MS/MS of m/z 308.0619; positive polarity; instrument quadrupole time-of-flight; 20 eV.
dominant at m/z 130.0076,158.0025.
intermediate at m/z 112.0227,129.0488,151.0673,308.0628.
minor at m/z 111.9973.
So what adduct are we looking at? [M+H]+. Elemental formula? C12H10FN5O2S. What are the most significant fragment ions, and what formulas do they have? 151.0673 C8H8FN2+. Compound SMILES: Cc1cc(-c2noc(CSc3nnc(O)[nH]3)n2)ccc1F.
